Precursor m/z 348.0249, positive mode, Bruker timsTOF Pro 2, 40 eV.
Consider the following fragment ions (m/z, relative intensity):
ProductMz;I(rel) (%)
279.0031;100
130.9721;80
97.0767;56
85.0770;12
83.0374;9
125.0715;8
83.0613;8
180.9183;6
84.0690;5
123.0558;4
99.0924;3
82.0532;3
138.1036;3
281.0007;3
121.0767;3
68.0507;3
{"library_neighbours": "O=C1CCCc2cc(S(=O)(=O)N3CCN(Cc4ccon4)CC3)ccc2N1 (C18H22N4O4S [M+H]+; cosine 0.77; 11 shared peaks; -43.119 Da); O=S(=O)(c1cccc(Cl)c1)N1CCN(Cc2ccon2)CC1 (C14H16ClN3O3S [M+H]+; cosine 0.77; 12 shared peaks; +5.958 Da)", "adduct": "[M+H]+", "candidate_formulas": "C12H12Cl2FN5S (+0.5 ppm), C10H11ClN5O5P (-2.9 ppm), C12H14ClN3O3S2 (+3.2 ppm), C8H10ClF3N5O3P (+4.1 ppm); 121 CHNOPSFCl formulas within 10 ppm", "formula": "C12H14ClN3O3S2", "smiles": "O=S(=O)(c1ccc(Cl)s1)N1CCN(Cc2ccon2)CC1"}
